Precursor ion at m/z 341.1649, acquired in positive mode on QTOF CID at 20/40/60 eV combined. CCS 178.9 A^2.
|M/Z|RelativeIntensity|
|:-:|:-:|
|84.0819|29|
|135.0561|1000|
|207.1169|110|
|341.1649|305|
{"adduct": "[M+H]+", "neutral_mass": "340.1569", "candidate_formulas": "C17H25ClF4 (-1.4 ppm), C15H24N4O3S (+2.1 ppm), C13H26F2N4S2 (+2.7 ppm), C18H20F4N2 (+4.0 ppm), C15H27ClF2N2S (+7.3 ppm); 47 CHNOPSFCl formulas within 10 ppm", "formula": "C15H24N4O3S", "smiles": "CCS(=O)(=O)N(C)C1CCN(C(=O)Nc2ccnc(C)c2)CC1", "name": "4-(N-methylethanesulfonamido)-N-(2-methylpyridin-4-yl)piperidine-1-carboxamide"}
